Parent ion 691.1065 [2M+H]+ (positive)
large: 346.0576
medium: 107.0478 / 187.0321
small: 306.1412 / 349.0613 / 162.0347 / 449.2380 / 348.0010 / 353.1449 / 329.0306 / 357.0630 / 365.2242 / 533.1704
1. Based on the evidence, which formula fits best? C17H15NO3S2
2. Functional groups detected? amide, sulfone, benzene ring, thiophene
3. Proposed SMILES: CS(=O)(=O)c1ccc(CNC(=O)c2csc3ccccc23)cc1
4. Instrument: Bruker timsTOF Pro 2
5. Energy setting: 20/40/60 eV combined
6. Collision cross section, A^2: 286.9
